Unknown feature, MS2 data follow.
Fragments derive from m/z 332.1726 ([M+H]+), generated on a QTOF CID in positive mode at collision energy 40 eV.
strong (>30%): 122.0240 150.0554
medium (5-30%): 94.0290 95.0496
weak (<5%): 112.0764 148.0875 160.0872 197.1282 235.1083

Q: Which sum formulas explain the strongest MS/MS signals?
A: 150.0554 C8H8NO2+; 122.0240 C6H4NO2+; 94.0290 C5H4NO+
Q: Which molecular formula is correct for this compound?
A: C16H21N5O3
Q: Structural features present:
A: amide, pyridine, morpholine
Q: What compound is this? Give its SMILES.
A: CCOc1ccc(C(=O)N2CCOC(c3nncn3CC)C2)cn1
